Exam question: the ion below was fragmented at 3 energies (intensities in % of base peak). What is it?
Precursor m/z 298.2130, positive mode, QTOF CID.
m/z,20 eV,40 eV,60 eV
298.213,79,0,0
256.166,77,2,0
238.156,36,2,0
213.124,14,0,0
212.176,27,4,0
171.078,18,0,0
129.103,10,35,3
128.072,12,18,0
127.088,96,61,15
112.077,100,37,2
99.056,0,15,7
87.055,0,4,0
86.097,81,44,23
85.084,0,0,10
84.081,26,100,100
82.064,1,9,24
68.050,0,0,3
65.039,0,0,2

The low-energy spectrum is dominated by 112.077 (C6H10NO+), the high-energy spectrum by 84.081 (C5H10N+).
Give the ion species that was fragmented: [M+H]+
Peak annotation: 256.166 C12H22N3O3+, 238.156 C12H20N3O2+, 213.124 C10H17N2O3+, 212.176 C11H22N3O+, 171.078 C7H11N2O3+, 129.103 C6H13N2O+, 128.072 C6H10NO2+, 127.088 C6H11N2O+
Which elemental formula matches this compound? C15H27N3O3
Predicted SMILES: CC(C)OC(=O)N1CCC(NC(=O)N(C)CC2CC2)CC1
Compound: propan-2-yl 4-{[(cyclopropylmethyl)(methyl)carbamoyl]amino}piperidine-1-carboxylate
